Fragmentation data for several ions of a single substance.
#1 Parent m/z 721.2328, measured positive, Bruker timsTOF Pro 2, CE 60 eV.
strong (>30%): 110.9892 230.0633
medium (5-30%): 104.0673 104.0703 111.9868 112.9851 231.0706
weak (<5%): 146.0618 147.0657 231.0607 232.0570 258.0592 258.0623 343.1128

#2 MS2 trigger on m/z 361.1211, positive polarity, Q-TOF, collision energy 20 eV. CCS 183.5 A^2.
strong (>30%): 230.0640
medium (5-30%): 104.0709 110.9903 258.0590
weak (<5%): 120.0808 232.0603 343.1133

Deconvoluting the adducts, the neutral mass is 360.1128 from 721.2328 as [2M+H]+, 360.1138 from 361.1211 as [M+H]+.
FORMULA	C18H20N2O4S
FRAGMENTS	from the [2M+H]+ precursor, 258.0592 C14H12NO2S+, 230.0633 C13H12NOS+, 110.9892 C5H3OS+, 104.0703 C4H10NO2+
NAME	3-{3-phenyl-2-[(thiophen-2-yl)formamido]propanamido}butanoic acid
SMILES	CC(CC(=O)O)NC(=O)C(Cc1ccccc1)NC(=O)c1cccs1
